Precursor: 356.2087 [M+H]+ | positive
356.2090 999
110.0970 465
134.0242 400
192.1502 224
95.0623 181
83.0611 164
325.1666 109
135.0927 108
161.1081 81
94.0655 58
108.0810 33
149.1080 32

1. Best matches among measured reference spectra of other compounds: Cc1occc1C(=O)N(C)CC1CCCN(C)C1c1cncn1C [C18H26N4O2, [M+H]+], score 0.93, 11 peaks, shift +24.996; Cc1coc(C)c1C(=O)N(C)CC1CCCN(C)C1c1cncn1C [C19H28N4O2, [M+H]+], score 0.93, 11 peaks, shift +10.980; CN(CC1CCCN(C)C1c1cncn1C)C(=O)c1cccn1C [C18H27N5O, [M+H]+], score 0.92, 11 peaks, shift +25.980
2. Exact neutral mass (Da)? 355.2008
3. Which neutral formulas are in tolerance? C19H25N5O2 (+1.7 ppm), C11H30ClN9S (-5.4 ppm), C16H35ClNO3P (-8.1 ppm), C16H26F5N3 (-9.2 ppm); 34 CHNOPSFCl formulas within 10 ppm
4. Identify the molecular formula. C19H25N5O2
5. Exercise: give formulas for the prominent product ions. 192.1502 C11H18N3+, 134.0242 C7H4NO2+, 110.0970 C7H12N+, 95.0623 C5H7N2+, 83.0611 C4H7N2+
6. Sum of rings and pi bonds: 10
7. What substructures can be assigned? amide; tertiary amine; nitrile; piperidine; furan; imidazole
8. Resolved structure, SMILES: Cc1oc(C#N)cc1C(=O)N(C)CC1CCCN(C)C1c1cncn1C
9. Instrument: Bruker timsTOF Pro 2
10. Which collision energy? 20/40/60 eV combined
11. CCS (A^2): 189.3
